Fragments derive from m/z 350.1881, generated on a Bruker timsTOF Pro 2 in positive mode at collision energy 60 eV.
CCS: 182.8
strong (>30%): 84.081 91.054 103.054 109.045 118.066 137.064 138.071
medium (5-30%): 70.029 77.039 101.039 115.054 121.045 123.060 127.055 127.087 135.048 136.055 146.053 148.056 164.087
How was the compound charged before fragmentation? [M+H]+
Theoretical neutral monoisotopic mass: 349.1802
Ion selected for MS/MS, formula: C18H25FN3O3+
What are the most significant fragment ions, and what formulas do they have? 137.064 C8H8FN+; 109.045 C7H6F+; 103.054 C8H7+; 91.054 C7H7+; 84.081 C5H10N+
Propose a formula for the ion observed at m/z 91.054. C7H7+
What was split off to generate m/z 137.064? C10H17N2O3
Which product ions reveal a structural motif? 109.045 = fluorobenzyl, 91.054 = benzyl/tropylium, 84.081 = tetrahydropyridinium (piperidine type)
Write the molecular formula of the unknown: C18H24FN3O3
From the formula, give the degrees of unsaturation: 8
Present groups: amide, urea, benzene ring, piperidine, morpholine, aryl fluoride
Translate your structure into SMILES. c1ccc(F)c(C2CN(C(=O)NC3CCN(C(C)=O)CC3)CCO2)c1
